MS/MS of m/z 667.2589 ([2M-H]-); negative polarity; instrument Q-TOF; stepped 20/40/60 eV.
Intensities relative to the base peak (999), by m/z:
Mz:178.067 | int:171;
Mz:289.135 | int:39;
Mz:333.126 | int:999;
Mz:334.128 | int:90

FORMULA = C17H19FN2O4
SMILES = CC1(C(=O)O)CCN(C(=O)c2cc(N3CCCC3=O)ccc2F)C1
